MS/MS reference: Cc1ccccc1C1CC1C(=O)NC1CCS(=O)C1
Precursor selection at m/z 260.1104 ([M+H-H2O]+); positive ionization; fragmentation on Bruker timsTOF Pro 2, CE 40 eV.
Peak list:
m/z        相対強度 [%]
---------------------
85.0109    3
91.0544    29
102.0374   9
105.0700   5
115.0545   24
116.0621   27
129.0697   10
131.0859   58
141.0703   92
144.0576   100
159.0820   11
